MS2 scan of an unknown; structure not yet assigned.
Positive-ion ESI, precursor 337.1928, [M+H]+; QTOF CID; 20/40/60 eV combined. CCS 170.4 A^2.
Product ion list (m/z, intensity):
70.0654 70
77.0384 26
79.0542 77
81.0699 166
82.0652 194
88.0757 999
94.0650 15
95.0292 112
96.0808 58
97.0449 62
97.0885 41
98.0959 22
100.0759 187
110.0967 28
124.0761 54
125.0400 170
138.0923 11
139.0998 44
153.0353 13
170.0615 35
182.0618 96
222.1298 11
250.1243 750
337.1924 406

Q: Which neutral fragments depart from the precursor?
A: C4H9NO (morpholine) to 250.1243
Q: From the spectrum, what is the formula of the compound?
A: C18H25FN2O3
Q: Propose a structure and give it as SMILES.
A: CC1(N2CCOCC2)CCN(C(=O)COc2cccc(F)c2)CC1
Q: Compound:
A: 2-(3-fluorophenoxy)-1-[4-methyl-4-(morpholin-4-yl)piperidin-1-yl]ethan-1-one
